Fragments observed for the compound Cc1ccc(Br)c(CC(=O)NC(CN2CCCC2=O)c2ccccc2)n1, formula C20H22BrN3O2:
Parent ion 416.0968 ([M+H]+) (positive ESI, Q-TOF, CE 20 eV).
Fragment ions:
>30%: 188.1074 [C12H14NO+] 205.1339 [C12H17N2O+] 211.9710 [C8H7BrNO+] 416.0969 [C20H23BrN3O2+]
<5%: 183.9756 [C7H7BrN+]
CCS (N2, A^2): 191.0
